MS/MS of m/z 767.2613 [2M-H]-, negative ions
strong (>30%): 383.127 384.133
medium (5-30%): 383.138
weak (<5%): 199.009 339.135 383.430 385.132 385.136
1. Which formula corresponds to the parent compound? C17H24N2O6S
2. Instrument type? Bruker timsTOF Pro 2
3. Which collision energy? 40 eV
4. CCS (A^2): 255.4
